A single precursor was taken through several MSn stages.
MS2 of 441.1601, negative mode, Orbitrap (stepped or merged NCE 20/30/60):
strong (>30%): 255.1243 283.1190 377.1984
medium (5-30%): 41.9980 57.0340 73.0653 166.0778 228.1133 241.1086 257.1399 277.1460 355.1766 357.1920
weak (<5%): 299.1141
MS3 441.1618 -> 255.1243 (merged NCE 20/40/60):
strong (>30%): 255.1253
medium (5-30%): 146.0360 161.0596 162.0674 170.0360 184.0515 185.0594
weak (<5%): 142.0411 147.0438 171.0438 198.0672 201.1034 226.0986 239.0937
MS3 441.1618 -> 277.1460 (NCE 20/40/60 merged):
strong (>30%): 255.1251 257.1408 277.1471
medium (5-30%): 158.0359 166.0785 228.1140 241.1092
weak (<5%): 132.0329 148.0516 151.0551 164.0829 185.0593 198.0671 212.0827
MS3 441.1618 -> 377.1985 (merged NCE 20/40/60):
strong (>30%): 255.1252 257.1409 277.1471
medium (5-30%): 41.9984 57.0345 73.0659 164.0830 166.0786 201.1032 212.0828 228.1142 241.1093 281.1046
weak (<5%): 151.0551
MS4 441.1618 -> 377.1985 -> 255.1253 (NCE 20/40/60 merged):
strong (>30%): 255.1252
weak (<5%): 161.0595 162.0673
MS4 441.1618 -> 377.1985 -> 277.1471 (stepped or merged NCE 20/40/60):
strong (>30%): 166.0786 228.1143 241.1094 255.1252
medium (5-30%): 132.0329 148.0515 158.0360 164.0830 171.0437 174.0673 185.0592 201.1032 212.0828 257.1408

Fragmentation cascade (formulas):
C19H26FN4O5S- -(O2S)-> C19H26FN4O3- -(C5H11FO2)-> C14H15N4O-
C19H26FN4O5S- -(O2S)-> C19H26FN4O3- -(C5H8O2)-> C14H18FN4O-
1. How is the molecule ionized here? [M-H]-
2. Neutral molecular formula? C19H27FN4O5S
3. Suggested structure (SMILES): CN1c2cc(F)c(NC(=O)C3CCCN(C(=O)OC(C)(C)C)C3)cc2N(C)S1(=O)=O
